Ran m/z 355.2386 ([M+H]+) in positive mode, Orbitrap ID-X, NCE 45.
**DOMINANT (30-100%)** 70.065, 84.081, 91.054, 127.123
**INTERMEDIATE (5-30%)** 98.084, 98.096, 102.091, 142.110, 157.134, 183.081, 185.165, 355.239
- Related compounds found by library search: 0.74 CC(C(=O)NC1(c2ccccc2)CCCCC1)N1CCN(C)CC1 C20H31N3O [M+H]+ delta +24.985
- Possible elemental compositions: C15H30N8S (-0.3 ppm), C22H30N2O2 (+1.7 ppm), C17H31ClN6 (+4.1 ppm); 15 CHNOPSFCl formulas within 5 ppm
- Which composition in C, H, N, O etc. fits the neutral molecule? C22H30N2O2
- Give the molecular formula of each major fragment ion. 185.165 C10H21N2O+, 183.081 C13H11O+, 127.123 C7H15N2+, 102.091 C5H12NO+, 98.084 C5H10N2+, 91.054 C7H7+, 84.081 C5H10N+, 70.065 C4H8N+
- Sum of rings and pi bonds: 9
- Proposed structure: OCCCN1CCN(CCCOc2ccccc2-c2ccccc2)CC1
